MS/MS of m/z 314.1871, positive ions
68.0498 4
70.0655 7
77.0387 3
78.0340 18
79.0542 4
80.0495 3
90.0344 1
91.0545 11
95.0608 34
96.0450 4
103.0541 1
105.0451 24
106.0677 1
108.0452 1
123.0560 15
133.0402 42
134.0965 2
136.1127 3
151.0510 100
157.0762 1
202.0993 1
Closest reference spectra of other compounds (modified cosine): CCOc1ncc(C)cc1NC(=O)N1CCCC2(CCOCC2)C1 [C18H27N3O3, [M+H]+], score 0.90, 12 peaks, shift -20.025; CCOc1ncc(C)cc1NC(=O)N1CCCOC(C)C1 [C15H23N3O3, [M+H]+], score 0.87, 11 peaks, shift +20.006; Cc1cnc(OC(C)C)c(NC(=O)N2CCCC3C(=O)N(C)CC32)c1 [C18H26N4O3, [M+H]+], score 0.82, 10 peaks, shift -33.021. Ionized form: [M+H]+. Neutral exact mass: 313.1790. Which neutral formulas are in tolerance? C18H23N3O2 (+2.5 ppm), C13H29FNO4P (-6.4 ppm), C13H23F4N3O (+6.7 ppm); 25 CHNOPSFCl formulas within 10 ppm. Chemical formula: C18H23N3O2. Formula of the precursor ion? C18H24N3O2+. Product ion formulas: 151.0510 C7H7N2O2+, 133.0402 C7H5N2O+, 95.0608 C5H7N2+. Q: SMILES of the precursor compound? CCOc1ncc(C)cc1NC(=O)N1CC2C3C=CC(C3)C2C1. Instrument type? Bruker timsTOF Pro 2. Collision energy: 60 eV. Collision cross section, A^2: 181.2.
